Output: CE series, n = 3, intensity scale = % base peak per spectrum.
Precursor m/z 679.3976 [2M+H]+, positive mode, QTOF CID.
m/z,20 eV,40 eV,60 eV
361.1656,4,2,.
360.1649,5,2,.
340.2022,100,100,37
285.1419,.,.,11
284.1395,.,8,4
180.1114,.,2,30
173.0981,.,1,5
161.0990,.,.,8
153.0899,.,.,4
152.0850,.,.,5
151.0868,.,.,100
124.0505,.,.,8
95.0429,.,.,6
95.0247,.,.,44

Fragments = 340.2022 C20H26N3O2+; 95.0247 C4H3N2O+
Formula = C20H25N3O2
Smiles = COc1ccc(C2=CCN(C(=O)c3cnn(C(C)(C)C)c3)CC2)cc1
